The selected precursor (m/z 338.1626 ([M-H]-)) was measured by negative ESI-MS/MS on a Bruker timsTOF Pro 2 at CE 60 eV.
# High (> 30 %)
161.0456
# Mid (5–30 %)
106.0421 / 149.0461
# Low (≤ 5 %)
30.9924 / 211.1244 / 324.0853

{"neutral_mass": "339.1695", "formula": "C18H21N5O2", "rdbe": "11", "groups": "tertiary amine; benzene ring; morpholine; pyrimidine", "smiles": "Cc1noc2ncnc(NCC(c3ccccc3)N3CCOCC3)c12", "name": "3-methyl-N-[2-(morpholin-4-yl)-2-phenylethyl]-[1,2]oxazolo[5,4-d]pyrimidin-4-amine"}
